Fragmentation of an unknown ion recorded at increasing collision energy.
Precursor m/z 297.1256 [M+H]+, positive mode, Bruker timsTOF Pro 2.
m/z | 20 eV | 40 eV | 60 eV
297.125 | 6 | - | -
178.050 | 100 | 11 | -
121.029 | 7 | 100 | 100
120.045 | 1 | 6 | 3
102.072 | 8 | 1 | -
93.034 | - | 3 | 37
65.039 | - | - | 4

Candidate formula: C14H17FN2O4
Predicted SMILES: NC(=O)COc1ccc(C(=O)N2CC(F)CC2CO)cc1
